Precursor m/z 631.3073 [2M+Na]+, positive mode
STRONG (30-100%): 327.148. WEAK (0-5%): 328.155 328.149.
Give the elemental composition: C17H21FN2O2
Instrument: Bruker timsTOF Pro 2
Collision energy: 60 eV
Collision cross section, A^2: 241.8
